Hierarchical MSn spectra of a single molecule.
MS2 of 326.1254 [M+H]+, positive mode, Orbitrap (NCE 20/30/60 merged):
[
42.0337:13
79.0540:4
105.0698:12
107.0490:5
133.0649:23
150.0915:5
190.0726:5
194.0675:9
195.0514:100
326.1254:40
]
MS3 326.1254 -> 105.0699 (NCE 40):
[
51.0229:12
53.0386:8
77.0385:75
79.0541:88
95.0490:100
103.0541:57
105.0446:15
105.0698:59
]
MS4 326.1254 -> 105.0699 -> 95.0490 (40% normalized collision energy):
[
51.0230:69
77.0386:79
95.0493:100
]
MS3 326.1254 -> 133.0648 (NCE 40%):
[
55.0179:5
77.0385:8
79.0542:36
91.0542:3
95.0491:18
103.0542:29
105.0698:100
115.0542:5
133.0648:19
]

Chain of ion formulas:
C16H16N5O3+ -(C8H7N5O3)-> C8H9+
C16H16N5O3+ -(C7H7N5O2)-> C9H9O+
Question: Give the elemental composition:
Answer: C16H15N5O3
Question: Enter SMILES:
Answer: C1C(Oc2ccccc2)CN1C(=O)c1[nH]nc2c(=O)n(C)cnc12
